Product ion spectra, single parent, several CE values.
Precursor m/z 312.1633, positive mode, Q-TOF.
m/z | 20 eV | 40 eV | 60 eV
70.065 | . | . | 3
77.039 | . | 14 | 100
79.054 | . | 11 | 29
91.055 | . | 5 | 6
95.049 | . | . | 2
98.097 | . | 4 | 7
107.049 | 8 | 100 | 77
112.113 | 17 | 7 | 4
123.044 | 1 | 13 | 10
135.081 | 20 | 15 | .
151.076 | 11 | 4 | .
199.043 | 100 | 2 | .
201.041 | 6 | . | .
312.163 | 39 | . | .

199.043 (C9H11O3S+) is most intense at low collision energy but is overtaken by 77.039 (C6H5+) at high collision energy.
{"adduct": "[M+H]+", "formula": "C16H25NO3S", "smiles": "CCOc1cc(C)ccc1S(=O)(=O)N1CC(C)CC(C)C1"}
